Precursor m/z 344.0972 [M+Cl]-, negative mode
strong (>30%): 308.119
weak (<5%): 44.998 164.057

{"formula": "C18H16FN3O", "class": "Isoquinolines and derivatives / Isoquinolones and derivatives", "smiles": "c1c[nH]c(=O)c2c3cc(F)ccc3c3[nH]c(C(C)(C)C)nc3c12", "name": "Pyridone 6", "instrument": "Orbitrap ID-X", "collision_energy": "NCE 15"}
